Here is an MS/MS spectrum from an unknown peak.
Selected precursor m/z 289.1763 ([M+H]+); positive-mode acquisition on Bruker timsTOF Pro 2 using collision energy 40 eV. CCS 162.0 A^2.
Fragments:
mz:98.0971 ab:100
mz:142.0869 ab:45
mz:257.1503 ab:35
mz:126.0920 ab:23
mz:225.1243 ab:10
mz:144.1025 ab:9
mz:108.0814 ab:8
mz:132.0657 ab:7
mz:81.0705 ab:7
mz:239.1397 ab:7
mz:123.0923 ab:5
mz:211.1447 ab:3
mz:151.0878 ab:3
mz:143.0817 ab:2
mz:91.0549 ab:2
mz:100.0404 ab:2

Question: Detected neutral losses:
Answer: CH4O (methanol) to 257.1503
Question: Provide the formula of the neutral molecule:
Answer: C13H24N2O5
Question: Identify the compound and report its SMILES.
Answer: COCC(COC)NC(=O)N1CCC(C)C(C(=O)O)C1
Question: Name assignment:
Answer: 1-[(1,3-dimethoxypropan-2-yl)carbamoyl]-4-methylpiperidine-3-carboxylic acid
